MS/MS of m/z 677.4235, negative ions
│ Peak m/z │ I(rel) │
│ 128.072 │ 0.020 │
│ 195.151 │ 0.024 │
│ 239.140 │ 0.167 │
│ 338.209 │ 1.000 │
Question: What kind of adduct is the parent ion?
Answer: [2M-H]-
Question: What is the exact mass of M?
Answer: 339.2158
Question: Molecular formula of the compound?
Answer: C17H29N3O4
Question: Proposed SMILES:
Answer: CC(C)CNC(=O)N1CCCC(C(=O)N2CCC(C(=O)O)CC2)C1
Question: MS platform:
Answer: Bruker timsTOF Pro 2
Question: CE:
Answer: stepped 20/40/60 eV
Question: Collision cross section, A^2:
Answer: 256.7
